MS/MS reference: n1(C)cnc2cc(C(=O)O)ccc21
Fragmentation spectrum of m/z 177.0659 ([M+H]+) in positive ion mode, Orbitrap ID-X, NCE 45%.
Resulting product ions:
[92.0492, 100%], [133.0759, 48%], [177.0659, 45%], [131.0601, 32%], [65.0382, 26%], [132.0680, 5%], [159.0547, 4%], [86.0032, 4%], [118.0523, 3%], [149.0706, 3%]
